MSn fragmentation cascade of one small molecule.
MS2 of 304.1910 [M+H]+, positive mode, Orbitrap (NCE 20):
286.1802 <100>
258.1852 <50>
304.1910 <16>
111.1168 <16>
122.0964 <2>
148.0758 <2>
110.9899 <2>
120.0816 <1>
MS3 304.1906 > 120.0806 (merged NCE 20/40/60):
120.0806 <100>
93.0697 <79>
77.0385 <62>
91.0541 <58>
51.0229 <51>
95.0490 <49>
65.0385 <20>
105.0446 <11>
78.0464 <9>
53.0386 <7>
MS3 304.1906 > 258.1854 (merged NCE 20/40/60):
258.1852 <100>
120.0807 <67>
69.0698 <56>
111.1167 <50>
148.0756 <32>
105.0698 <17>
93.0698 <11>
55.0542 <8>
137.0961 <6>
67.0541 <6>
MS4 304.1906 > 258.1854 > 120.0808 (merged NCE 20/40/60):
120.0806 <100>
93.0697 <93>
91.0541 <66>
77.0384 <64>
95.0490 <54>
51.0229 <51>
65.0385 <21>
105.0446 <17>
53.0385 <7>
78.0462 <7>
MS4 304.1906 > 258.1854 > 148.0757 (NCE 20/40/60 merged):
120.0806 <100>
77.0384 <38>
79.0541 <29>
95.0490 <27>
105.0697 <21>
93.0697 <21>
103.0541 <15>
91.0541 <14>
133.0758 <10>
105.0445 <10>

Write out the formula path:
C18H26NO3+ -(C10H16O3)-> C8H10N+
C18H26NO3+ -(CH2O2)-> C17H24NO+ -(C9H14O)-> C8H10N+
C18H26NO3+ -(CH2O2)-> C17H24NO+ -(C8H14)-> C9H10NO+
1. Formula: C18H25NO3
2. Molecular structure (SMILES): Cc1ccc(NC(=O)C2CCC(C)(C(=O)O)C2(C)C)cc1C
